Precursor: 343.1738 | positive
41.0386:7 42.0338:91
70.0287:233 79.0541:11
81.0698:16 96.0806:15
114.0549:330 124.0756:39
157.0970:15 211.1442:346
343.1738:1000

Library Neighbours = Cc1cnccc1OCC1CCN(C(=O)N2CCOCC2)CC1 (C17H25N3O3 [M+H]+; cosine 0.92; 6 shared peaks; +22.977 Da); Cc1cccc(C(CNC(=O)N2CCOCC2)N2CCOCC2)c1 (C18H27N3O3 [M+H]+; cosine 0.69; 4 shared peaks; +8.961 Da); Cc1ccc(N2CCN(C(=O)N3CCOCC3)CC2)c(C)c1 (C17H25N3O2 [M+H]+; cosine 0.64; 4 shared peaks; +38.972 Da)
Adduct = [M+Na]+
Neutral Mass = 320.1848
Formula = C16H24N4O3
Precursor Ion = C16H24N4NaO3+
Smiles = Cc1cnc(OCC2CCCN(C(=O)N3CCOCC3)C2)nc1
Instrument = Orbitrap ID-X, MSn scans merged into one pseudo-MS2
Collision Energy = stepped or merged NCE 20/40/45/60
